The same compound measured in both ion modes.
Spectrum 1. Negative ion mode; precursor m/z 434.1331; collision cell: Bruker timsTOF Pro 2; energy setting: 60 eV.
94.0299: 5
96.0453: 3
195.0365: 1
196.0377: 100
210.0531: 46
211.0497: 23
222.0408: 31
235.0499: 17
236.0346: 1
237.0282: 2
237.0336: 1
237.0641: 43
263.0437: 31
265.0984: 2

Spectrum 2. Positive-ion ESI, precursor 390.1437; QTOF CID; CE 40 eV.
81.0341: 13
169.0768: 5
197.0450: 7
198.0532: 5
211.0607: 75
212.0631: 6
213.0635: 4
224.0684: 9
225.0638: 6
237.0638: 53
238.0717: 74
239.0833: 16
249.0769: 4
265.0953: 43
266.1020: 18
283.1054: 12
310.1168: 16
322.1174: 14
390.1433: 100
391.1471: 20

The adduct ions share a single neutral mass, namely 389.1349 from 434.1331 as [M+HCOO]-, 389.1364 from 390.1437 as [M+H]+.
{"formula": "C20H18F3N3O2", "fragments": "from the [M+H]+ precursor, 322.1174 C16H15F3N3O+; 310.1168 C15H15F3N3O+; 265.0953 C14H12F3N2+; 238.0717 C12H9F3N2+; 237.0638 C12H8F3N2+", "name": "N-[(furan-2-yl)methyl]-1-[7-(trifluoromethyl)quinolin-4-yl]pyrrolidine-2-carboxamide", "smiles": "O=C(NCc1ccco1)C1CCCN1c1ccnc2cc(C(F)(F)F)ccc12"}
